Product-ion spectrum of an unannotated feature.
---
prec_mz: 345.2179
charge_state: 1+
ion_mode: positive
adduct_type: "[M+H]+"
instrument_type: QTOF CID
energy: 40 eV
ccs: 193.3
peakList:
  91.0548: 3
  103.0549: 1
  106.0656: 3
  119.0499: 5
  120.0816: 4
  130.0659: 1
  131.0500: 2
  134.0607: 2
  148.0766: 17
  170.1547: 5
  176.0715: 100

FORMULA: C20H28N2O3
SMILES: CC1(C)CCC(CC(=O)NC(C)c2ccc3c(c2)NC(=O)CO3)CC1
